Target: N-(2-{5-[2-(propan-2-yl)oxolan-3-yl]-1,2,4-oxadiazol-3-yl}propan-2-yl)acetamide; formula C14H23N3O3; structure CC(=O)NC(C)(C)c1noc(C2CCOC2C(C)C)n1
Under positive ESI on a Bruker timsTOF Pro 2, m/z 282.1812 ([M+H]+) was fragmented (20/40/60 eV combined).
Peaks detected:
m/e,RelativeIntensity,Annotation
67.055,0.05,C5H7+
69.034,0.18,C4H5O+
69.070,0.05,C5H9+
83.061,0.08,C4H7N2+
93.070,0.04,C7H9+
95.086,0.20,C7H11+
97.102,0.04,C7H13+
100.076,0.26,C5H10NO+
113.096,0.04,C7H13O+
123.081,0.04,
141.092,0.16,
151.087,0.56,C8H11N2O+
168.114,0.03,C8H14N3O+
223.145,1.00,C12H19N2O2+
240.171,0.55,C12H22N3O2+
282.182,0.42,C14H24N3O3+
